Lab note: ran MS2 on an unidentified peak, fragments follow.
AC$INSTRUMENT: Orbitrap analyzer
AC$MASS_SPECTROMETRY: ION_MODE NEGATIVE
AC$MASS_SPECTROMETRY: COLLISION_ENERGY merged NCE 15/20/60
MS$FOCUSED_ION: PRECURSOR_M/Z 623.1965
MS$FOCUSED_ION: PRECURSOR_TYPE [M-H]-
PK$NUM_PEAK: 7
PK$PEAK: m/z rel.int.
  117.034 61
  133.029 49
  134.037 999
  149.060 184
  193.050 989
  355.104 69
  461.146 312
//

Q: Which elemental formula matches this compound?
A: C29H36O15
Q: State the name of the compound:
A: Bletilloside A
Q: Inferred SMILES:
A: COc1cc(C=CC(=O)OCc2ccc(OC3OC(CO)C(O)C(O)C3O)cc2)ccc1OC1OC(CO)C(O)C(O)C1O
